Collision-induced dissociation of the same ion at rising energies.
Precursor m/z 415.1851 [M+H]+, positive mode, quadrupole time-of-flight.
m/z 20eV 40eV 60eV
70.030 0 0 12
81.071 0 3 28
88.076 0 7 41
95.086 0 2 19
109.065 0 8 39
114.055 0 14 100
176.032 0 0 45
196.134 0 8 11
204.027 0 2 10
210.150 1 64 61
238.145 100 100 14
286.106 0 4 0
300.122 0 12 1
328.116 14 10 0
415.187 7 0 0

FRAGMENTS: 328.116 C16H17F3NO3+; 300.122 C17H18NO4+; 176.032 C7H5F3NO+; 114.055 C5H8NO2+; 109.065 C7H9O+; 95.086 C7H11+; 88.076 C4H10NO+; 81.071 C6H9+
FORMULA: C20H25F3N2O4
SMILES: O=C(CC1(CC(=O)N2CCOCC2)CCCC1)Nc1ccc(OC(F)(F)F)cc1
